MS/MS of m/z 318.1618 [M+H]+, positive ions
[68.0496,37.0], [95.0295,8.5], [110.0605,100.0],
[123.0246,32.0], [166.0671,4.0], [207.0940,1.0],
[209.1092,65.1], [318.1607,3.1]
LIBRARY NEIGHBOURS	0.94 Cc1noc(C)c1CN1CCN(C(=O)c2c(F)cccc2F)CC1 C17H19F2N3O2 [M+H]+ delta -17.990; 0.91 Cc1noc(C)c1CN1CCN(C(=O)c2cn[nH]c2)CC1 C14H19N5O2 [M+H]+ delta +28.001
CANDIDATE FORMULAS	C18H24NO2P (+0.2 ppm), C17H20FN3O2 (+1.8 ppm), C14H21F2N3O3 (-1.8 ppm), C15H19F4N3 (+9.5 ppm); 29 CHNOPSFCl formulas within 10 ppm
FORMULA	C17H20FN3O2
FRAGMENTS	209.1092 C11H14FN2O+; 123.0246 C7H4FO+; 110.0605 C6H8NO+; 95.0295 C6H4F+; 68.0496 C4H6N+
GROUPS	amide; tertiary amine; benzene ring; piperazine; aryl fluoride
SMILES	Cc1noc(C)c1CN1CCN(C(=O)c2cccc(F)c2)CC1
INSTRUMENT	Bruker timsTOF Pro 2
COLLISION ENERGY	20/40/60 eV combined
CCS	180.4
